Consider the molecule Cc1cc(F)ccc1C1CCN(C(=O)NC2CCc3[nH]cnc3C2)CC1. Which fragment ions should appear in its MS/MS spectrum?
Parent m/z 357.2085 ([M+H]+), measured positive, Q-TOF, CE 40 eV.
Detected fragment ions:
84.0807 [8] 94.0652 [5] 104.0496 [4] 121.0763 [37] 123.0608 [6] 164.0825 [100] 177.1080 [7] 194.1344 [38]
Ion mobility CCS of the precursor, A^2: 198.9
